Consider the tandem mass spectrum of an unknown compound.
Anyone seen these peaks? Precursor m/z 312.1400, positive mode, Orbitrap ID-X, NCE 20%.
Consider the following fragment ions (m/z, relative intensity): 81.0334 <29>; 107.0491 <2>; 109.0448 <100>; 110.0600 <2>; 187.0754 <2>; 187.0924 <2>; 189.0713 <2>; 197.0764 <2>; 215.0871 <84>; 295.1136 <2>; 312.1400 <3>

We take [M+H]+, so the intact neutral weighs 312.1400 - 1.0073 = 311.1327 Da.
Accurate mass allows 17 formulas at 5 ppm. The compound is C19H18FNO2 (+1.8 ppm, 11 rings plus double bonds).
Observed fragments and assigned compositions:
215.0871 C14H12FO+, loss of C5H7NO
109.0448 C7H6F+, loss of C12H13NO2; fluorobenzyl
81.0334 C5H5O+, loss of C14H14FNO
Substructure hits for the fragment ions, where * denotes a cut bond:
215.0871 *Cc1ccccc1OCc1ccc(F)cc1
109.0448 *Cc1ccc(F)cc1
81.0334 *Cc1ccco1
We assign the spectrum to N-{2-[(4-fluorobenzyl)oxy]benzyl}-N-(2-furylmethyl)amine, formula C19H18FNO2, SMILES Fc1ccc(COc2ccccc2CNCc2ccco2)cc1.
